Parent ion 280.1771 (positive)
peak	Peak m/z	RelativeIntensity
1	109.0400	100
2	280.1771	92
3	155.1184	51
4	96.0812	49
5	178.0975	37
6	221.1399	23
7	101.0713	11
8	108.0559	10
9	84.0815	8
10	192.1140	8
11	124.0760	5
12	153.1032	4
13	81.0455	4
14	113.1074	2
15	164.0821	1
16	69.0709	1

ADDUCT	[M+H]+
FORMULA	C13H21N5O2
DIAGNOSTIC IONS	84.0815 = tetrahydropyridinium (piperidine type)
GROUPS	amide, tertiary amine, piperidine, imidazole
SMILES	CNC(=O)CN1CCC(NC(=O)c2cn(C)cn2)CC1
INSTRUMENT	Bruker timsTOF Pro 2
COLLISION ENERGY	stepped 20/40/60 eV
CCS	167.7
